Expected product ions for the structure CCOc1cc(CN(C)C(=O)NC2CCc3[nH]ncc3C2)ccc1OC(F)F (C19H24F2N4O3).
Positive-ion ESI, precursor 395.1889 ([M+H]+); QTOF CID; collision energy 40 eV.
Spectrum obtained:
strong (>30%): 201.073 [C10H11F2O2+] 151.076 [C9H11O2+]
medium (5-30%): 327.146 [C17H19N4O3+] 164.083 164.071 153.035 [C8H6FO2+] 123.045 121.077
weak (<5%): 225.104 [C11H14FN2O2+] 209.108 147.092 135.044 [C8H7O2+]
